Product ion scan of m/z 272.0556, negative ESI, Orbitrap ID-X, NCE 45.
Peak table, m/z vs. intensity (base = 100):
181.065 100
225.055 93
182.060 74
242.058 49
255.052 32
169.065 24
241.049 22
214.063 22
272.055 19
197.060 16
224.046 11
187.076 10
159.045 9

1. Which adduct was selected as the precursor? [M-H]-
2. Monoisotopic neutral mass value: 273.0637
3. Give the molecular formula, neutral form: C14H11NO5
4. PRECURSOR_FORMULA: C14H10NO5-
5. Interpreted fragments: 255.052 C14H9NO4-; 242.058 C14H10O4-; 225.055 C14H9O3-; 181.065 C13H9O-; 169.065 C12H9O-
6. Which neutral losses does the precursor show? NO (nitric oxide) to 242.058
7. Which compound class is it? Benzene and substituted derivatives / Benzophenones
8. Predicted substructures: ketone, phenol, nitro, benzene ring
9. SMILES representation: Cc1ccc(C(=O)c2cc(O)c(O)c([N+](=O)[O-])c2)cc1
10. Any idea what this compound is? Tolcapone
